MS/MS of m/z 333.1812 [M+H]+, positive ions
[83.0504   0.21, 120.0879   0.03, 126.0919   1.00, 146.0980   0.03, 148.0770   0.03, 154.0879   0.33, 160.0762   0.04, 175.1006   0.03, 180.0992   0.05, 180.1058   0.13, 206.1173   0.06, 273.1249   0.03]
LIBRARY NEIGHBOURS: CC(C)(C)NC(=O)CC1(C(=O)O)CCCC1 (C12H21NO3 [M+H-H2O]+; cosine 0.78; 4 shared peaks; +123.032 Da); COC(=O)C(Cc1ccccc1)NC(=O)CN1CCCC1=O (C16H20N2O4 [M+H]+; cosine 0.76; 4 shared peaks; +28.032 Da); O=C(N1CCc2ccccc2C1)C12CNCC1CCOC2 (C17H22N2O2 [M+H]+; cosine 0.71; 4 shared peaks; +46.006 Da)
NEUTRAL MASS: 332.1736
CANDIDATE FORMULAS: C18H24N2O4 (+1.0 ppm), C8H26Cl2N10 (+6.1 ppm), C10H25FN4O7 (+9.6 ppm); 36 CHNOPSFCl formulas within 10 ppm
FORMULA: C18H24N2O4
RDBE: 8
SMILES: COC(=O)c1cc(NC(=O)C(C)NC(=O)C2CCC2)cc(C)c1C
INSTRUMENT: Bruker timsTOF Pro 2
COLLISION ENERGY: 40 eV
CCS: 262.7
